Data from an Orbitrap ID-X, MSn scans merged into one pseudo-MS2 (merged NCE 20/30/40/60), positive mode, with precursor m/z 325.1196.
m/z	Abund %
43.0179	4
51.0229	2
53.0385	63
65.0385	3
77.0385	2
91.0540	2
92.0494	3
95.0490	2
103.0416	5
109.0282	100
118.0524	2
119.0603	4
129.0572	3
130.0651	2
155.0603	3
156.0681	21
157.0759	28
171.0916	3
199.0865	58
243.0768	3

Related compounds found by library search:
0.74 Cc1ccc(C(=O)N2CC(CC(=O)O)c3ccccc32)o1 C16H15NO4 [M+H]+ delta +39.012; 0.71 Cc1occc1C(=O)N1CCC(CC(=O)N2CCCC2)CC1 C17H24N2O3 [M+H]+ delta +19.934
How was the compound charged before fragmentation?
[M+H]+
Mass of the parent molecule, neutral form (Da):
324.1110
Which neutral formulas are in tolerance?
C18H16N2O4 (+4.1 ppm), C8H15ClF2N10 (-4.5 ppm), C13H22FO6P (-4.6 ppm); 31 CHNOPSFCl formulas within 5 ppm
Chemical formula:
C18H16N2O4
Going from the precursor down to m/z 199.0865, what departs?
C6H6O3
Structure, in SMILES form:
Cc1ccc(C(=O)Nc2ccccc2NC(=O)c2ccc(C)o2)o1
Name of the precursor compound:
5-methyl-N-{2-[(5-methyl-2-furoyl)amino]phenyl}-2-furamide
